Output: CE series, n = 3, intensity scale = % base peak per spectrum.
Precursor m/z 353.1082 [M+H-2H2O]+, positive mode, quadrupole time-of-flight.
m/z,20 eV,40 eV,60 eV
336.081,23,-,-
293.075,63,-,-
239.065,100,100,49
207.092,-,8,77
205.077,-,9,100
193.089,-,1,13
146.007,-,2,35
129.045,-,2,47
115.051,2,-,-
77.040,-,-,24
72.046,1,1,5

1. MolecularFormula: C20H18F2N2O4
2. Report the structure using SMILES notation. CNC(=O)CN(Cc1ccc(C(F)F)cc1)C(=O)c1cccc2c1OC(=O)C2
